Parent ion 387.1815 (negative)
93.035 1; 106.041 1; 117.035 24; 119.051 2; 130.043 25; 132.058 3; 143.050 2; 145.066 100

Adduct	[M-H]-
Formula	C23H24N4O2
Precursor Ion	C23H23N4O2-
Fragments	145.066 C10H9O-; 117.035 C8H5O-
Groups	phenol; urea; benzene ring; pyrazole
Smiles	CC(NC(=O)N1CC=C(c2ccc(O)cc2)CC1)c1ccccc1-n1cccn1
Instrument	Bruker timsTOF Pro 2
Collision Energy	60 eV
Ccs	202.8
